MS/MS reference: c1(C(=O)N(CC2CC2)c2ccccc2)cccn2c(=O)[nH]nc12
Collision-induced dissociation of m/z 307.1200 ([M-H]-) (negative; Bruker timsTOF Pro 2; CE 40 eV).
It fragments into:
big peaks (above 30% of base peak) at m/z 210.0674.
mid-size peaks (5-30%) at m/z 133.0272	134.0356 [C6H4N3O-]	146.0973 [C10H12N-]	154.0658 [C11H8N-].
small peaks (below 5%) at m/z 181.0546	195.0560.
